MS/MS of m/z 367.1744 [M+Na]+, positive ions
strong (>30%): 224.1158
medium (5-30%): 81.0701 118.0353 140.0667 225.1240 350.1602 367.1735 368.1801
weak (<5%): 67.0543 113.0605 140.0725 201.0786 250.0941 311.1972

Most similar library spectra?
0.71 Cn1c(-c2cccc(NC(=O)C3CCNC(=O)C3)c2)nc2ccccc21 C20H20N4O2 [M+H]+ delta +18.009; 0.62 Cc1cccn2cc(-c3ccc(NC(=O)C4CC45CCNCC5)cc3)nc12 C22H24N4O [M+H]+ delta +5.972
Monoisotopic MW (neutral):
344.1848
Possible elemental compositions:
C18H24N4O3 (+1.0 ppm), C13H27F3N4OS (-1.7 ppm), C11H21FN10O2 (+5.5 ppm), C11H29FN6OS2 (+6.8 ppm); 43 CHNOPSFCl formulas within 10 ppm
Determine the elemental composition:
C18H24N4O3
Structural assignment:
Cc1cc(C)cc(-n2nc(NC(=O)NCC3(O)CCOC3)cc2C)c1
Which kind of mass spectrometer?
Bruker timsTOF Pro 2
Energy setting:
40 eV
CCS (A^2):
198.3
